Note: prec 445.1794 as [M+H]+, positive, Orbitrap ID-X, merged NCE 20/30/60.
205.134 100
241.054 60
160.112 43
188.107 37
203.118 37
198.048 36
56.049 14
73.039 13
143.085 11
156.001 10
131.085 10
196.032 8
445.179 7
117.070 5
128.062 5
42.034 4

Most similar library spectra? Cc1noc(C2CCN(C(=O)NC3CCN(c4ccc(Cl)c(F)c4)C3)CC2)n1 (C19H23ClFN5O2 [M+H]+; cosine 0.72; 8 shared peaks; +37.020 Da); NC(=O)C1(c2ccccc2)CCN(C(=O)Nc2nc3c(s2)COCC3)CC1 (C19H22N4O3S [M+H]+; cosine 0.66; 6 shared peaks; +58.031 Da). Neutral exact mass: 444.1728. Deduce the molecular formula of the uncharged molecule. C23H26ClFN4O2. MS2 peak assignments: 241.054 C11H11ClFN2O+, 205.134 C12H17N2O+, 160.112 C11H14N+. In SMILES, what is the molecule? NC(=O)C1(c2ccccc2)CCN(C(=O)NC2CCN(c3ccc(Cl)c(F)c3)C2)CC1.
